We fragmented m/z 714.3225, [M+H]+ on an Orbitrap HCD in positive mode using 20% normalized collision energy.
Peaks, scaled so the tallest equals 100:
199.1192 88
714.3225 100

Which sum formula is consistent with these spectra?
C32H43N9O10
What's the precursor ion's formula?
C32H44N9O10+
Resolved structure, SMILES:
CC(=O)NC(CCCN=C(N)N)C(=O)NC(CCC(=O)O)C(=O)NC(C(=O)NC(Cc1ccccc1)C(=O)Nc1ccc([N+](=O)[O-])cc1)C(C)O
Substance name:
RETF
